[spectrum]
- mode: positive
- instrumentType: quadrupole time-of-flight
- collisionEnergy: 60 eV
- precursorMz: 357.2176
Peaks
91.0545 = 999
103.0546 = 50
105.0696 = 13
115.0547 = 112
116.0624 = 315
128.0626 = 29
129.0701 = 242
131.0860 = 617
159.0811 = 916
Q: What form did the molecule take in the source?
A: [M+H]+
Q: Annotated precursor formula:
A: C21H29N2O3+
Q: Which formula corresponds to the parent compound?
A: C21H28N2O3
Q: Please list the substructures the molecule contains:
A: amide; benzene ring; piperidine
Q: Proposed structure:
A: NC(=O)C1CCOC1C1CCN(C(=O)c2ccc3c(c2)CCCC3)CC1
